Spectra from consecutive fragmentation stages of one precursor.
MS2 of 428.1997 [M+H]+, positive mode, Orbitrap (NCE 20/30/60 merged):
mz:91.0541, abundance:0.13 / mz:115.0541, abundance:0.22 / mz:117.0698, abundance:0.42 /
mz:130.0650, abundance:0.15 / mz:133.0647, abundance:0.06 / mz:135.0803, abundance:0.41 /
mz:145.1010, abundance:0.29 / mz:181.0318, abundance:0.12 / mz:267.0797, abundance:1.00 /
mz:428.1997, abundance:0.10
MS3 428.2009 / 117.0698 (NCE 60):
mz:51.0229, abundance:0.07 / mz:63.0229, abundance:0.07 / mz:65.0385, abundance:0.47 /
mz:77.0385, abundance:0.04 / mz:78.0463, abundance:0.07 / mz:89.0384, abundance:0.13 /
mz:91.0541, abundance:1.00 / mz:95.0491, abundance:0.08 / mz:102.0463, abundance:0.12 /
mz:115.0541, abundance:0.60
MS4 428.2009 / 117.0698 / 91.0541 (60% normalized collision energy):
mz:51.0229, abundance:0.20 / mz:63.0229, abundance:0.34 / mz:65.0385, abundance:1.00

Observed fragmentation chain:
C23H30N3O3S+, minus C14H21N3O3S gives C9H9+, minus C2H2 gives C7H7+
Formula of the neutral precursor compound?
C23H29N3O3S
SMILES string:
CN(C)S(=O)(=O)c1cccc2c1CCN(C(=O)NCC1(Cc3ccccc3)CC1)C2
